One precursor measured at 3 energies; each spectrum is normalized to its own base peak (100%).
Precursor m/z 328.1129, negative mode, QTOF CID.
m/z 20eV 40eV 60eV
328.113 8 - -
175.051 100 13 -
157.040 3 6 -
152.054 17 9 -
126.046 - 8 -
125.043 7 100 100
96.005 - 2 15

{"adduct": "[M-H]-", "formula": "C17H19N3O2S", "smiles": "NC(=O)c1cccc(CNC(=O)c2scnc2C2CCCC2)c1"}
